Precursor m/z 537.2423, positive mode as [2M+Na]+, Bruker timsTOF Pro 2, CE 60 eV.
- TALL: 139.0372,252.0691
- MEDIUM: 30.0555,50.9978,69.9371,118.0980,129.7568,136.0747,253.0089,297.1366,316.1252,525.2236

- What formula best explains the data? C12H19NO5
- Interpreted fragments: 139.0372 C5H8NaO3+; 136.0747 C8H10NO+
- Rings/DBs: 4
- Groups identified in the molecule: carboxylic acid, amide
- Structure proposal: O=C(O)CN(C(=O)C1CCCO1)C1CCOCC1
